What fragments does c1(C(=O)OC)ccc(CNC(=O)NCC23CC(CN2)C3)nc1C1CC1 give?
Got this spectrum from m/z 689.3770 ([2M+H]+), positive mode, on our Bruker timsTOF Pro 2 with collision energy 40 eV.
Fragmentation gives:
139.0869 6 C7H11N2O+
207.1127 52 C11H15N2O2+
345.1932 100 C18H25N4O3+
CCS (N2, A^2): 257.8
